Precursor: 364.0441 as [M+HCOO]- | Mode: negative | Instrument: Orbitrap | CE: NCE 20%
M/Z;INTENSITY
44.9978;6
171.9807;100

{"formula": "C12H14ClNO7", "rdbe": "6", "smiles": "CC1OC(Oc2ccc([N+](=O)[O-])cc2Cl)C(O)C(O)C1O"}
